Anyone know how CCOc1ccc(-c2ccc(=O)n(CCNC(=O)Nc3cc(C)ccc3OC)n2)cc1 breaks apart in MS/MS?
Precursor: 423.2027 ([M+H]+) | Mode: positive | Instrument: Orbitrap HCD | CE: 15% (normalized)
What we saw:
138.0911	48	C8H12NO+
243.1128	4	C14H15N2O2+
260.1392	9	C14H18N3O2+
286.1187	100	C15H16N3O3+
